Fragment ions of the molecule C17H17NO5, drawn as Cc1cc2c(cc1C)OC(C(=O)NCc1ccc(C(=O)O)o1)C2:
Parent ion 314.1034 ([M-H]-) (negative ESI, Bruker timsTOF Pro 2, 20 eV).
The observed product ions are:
Mz = { 270.1134, 147.0815, 314.1031, 190.0871, 96.0449, 242.1184, 175.0770 };
RelativeIntensity = { 100, 66, 9, 9, 4, 4, 3 };
Ion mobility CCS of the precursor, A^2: 184.3
